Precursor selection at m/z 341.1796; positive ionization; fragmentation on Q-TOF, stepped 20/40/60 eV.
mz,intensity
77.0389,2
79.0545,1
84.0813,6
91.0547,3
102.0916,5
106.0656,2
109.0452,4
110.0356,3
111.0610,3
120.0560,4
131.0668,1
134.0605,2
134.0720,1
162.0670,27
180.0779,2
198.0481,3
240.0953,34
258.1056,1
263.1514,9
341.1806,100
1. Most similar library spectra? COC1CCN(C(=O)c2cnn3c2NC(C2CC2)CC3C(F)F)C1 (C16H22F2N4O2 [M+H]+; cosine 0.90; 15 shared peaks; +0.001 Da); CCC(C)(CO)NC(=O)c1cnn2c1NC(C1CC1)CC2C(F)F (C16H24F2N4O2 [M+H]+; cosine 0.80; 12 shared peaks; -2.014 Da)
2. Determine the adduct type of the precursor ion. [M+H]+
3. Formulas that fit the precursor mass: C15H27ClF2N2O2 (-1.7 ppm), C16H22F2N4O2 (+3.6 ppm), C18H28O4S (+4.4 ppm), C19H21FN4O (+7.0 ppm), C15H26F2O6 (+7.6 ppm); 39 CHNOPSFCl formulas within 10 ppm
4. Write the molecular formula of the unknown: C16H22F2N4O2
5. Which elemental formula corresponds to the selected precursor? C16H23F2N4O2+
6. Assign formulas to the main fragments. 263.1514 C13H19N4O2+, 240.0953 C11H12F2N3O+, 120.0560 C6H6N3+, 102.0916 C5H12NO+, 84.0813 C5H10N+
7. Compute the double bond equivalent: 7
8. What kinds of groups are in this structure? amide; alcohol; piperidine; pyrazole
9. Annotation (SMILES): C(F)(F)C1CC(C2CC2)Nc2c(C(=O)N3CCCC(O)C3)cnn21
